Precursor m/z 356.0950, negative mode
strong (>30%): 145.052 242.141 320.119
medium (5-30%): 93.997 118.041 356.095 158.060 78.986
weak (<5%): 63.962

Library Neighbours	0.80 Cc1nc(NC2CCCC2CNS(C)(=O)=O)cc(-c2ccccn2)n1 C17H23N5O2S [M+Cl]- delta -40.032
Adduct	[M+Cl]-
Formula	C14H19N5O2S
Precursor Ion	C14H19ClN5O2S-
Rdbe	8
Smiles	C1CN(S(C)(=O)=O)CCC1CNc1ncnc2cnccc12
Instrument	Orbitrap ID-X, MSn scans merged into one pseudo-MS2
Collision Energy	stepped or merged NCE 15/20/40/60
